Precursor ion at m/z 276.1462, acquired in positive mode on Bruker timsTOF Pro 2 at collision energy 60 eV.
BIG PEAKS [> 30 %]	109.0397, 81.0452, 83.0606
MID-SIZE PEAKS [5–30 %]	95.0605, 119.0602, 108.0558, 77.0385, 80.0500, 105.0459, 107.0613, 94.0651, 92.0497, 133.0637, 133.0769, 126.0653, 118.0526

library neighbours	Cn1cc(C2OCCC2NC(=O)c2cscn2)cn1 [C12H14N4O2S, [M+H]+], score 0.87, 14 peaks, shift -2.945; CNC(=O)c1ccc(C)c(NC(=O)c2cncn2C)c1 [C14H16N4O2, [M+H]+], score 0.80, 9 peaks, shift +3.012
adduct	[M+H]+
formula	C13H17N5O2
fragments	109.0397 C5H5N2O+; 83.0606 C4H7N2+; 81.0452 C4H5N2+
smiles	n1(C)cc(C2OCCC2NC(=O)c2cncn2C)cn1
